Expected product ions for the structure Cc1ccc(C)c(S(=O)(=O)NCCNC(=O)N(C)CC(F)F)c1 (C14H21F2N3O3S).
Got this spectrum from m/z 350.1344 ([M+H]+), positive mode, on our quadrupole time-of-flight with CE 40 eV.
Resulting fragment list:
**<5%** 125.0426
**5-30%** 74.0403, 76.0556, 77.0387, 79.0543, 103.0548
**>30%** 96.0620, 105.0699, 122.0414, 165.0836
CCS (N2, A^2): 177.5
